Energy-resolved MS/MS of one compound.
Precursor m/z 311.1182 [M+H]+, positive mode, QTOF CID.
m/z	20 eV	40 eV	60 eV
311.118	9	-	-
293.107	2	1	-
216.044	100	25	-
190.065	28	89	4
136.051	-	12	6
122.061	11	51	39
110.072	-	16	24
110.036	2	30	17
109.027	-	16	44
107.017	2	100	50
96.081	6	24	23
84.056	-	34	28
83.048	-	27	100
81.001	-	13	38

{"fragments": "216.044 C7H10N3O3S+; 190.065 C6H12N3O2S+; 136.051 C6H6N3O+; 122.061 C7H8NO+; 110.072 C5H8N3+; 110.036 C4H4N3O+; 107.017 C3H7O2S+; 96.081 C6H10N+", "formula": "C13H18N4O3S", "smiles": "Cc1cc(C)c(C(=O)Nc2ccn(CCS(C)(=O)=O)n2)[nH]1", "name": "N-[1-(2-methanesulfonylethyl)-1H-pyrazol-3-yl]-3,5-dimethyl-1H-pyrrole-2-carboxamide"}
